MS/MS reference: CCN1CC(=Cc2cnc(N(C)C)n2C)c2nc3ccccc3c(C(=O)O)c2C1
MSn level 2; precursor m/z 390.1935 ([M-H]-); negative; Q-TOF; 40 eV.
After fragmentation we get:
[193.077 : 7, 194.086 : 4, 221.110 : 6, 289.143 : 4, 301.134 : 5, 302.140 : 22, 316.149 : 6, 316.160 : 11, 317.164 : 24, 331.181 : 31, 346.204 : 100]
